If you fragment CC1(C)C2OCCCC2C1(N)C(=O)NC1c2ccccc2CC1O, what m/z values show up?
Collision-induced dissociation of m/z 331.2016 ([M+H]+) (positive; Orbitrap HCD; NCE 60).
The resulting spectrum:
70.0649 98
85.0645 14
105.0696 37
109.0646 21
112.0755 15
133.0646 100
137.0959 12
154.1225 16
